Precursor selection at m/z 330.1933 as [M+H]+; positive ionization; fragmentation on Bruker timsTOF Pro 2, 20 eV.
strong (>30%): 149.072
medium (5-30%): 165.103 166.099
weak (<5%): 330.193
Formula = C17H23N5O2
Rdbe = 9
Smiles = CN(C)c1ccc(C(=O)NC2CCCOC2c2cnn(C)c2)cn1
